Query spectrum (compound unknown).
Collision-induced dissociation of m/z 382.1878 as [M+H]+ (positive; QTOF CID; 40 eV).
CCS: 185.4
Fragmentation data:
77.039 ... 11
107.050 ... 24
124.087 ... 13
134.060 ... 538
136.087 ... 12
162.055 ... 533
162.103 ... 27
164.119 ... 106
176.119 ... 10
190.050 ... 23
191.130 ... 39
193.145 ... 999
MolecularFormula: C20H23N5O3
Which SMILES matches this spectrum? O=C(CN1C(=O)COc2ccccc21)N1CCCC(c2n[nH]c(C3CC3)n2)C1
Which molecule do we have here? 4-{2-[3-(5-cyclopropyl-1H-1,2,4-triazol-3-yl)piperidin-1-yl]-2-oxoethyl}-3,4-dihydro-2H-1,4-benzoxazin-3-one
